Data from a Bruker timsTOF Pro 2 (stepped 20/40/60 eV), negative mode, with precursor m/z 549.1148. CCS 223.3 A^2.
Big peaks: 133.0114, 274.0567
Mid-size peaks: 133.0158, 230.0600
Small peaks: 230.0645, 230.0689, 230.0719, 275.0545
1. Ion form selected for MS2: [2M-H]-
2. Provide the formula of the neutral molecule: C14H13NO3S
3. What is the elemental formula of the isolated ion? C28H25N2O6S2-
4. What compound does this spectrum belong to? 1-(1-benzothiophene-2-carbonyl)pyrrolidine-3-carboxylic acid
5. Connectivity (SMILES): OC(=O)C1CCN(C(=O)c2cc3ccccc3s2)C1
